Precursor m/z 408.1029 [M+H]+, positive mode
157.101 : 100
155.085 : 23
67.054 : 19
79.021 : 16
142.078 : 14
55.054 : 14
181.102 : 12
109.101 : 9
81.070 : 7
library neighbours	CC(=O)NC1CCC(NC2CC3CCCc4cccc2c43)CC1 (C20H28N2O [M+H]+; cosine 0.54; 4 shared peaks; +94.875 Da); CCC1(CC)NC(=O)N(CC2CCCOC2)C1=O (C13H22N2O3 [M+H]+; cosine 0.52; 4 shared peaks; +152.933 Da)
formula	C20H22ClNO4S
fragments	181.102 C14H13+, 157.101 C12H13+, 155.085 C12H11+, 142.078 C11H10+, 55.054 C4H7+
groups	carboxylic acid, sulfonamide, benzene ring, aryl chloride
smiles	Cc1ccc2c(c1CCC(=O)O)CCC(NS(=O)(=O)c1ccc(Cl)cc1)C2
name	terutroban
instrument	Orbitrap ID-X
collision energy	NCE 60%
